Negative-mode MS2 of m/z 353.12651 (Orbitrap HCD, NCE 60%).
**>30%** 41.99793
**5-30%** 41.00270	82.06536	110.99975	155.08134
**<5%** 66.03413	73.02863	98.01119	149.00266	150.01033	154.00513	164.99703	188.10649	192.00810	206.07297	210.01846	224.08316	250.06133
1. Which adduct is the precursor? [M-H]-
2. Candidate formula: C17H23ClN2O4
3. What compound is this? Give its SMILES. COC(=O)CCNC(=O)C(CC(C)C)NC(=O)c1ccc(Cl)cc1
